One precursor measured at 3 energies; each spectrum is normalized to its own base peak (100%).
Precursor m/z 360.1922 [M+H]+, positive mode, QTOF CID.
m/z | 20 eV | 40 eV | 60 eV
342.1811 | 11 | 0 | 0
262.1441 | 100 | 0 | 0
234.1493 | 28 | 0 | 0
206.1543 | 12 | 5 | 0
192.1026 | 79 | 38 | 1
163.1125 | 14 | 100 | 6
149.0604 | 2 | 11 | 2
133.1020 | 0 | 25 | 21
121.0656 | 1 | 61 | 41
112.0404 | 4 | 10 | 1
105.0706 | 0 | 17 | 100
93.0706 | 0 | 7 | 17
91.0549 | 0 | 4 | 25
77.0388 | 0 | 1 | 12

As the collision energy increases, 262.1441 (C15H20NO3+) gives way to 105.0706 (C8H9+) as the dominant ion.
{"formula": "C19H25N3O4", "name": "N-methyl-N-{[(5-methyl-1,2-oxazol-3-yl)carbamoyl]methyl}-2-[3-methyl-4-(propan-2-yl)phenoxy]acetamide", "smiles": "Cc1cc(NC(=O)CN(C)C(=O)COc2ccc(C(C)C)c(C)c2)no1"}
